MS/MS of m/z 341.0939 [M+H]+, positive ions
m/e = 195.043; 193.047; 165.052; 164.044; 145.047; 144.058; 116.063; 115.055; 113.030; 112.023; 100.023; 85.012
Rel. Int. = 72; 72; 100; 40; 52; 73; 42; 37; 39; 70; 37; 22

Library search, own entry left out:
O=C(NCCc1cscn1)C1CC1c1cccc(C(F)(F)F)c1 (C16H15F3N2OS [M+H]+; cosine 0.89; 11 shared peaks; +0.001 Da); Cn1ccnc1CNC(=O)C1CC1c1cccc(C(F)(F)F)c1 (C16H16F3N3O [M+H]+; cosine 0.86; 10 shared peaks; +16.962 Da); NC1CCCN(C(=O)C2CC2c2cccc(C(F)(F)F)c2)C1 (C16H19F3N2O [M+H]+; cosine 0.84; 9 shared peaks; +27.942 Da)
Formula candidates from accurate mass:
C12H17N6O2PS (-1.5 ppm), C16H15F3N2OS (+2.7 ppm), C14H22Cl2O5 (+6.5 ppm), C18H14ClFN4 (-7.3 ppm), C7H14F5N6O2P (+8.9 ppm); 101 CHNOPSFCl formulas within 10 ppm
Deduce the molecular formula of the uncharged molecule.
C16H15F3N2OS
Precursor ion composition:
C16H16F3N2OS+
Product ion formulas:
195.043 C11H6F3+; 193.047 C11H7F2O+; 144.058 C10H8O+
Putative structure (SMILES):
Cc1ncsc1CNC(=O)C1CC1c1cccc(C(F)(F)F)c1
Instrument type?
Bruker timsTOF Pro 2
Energy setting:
60 eV
Collision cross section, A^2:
186.3
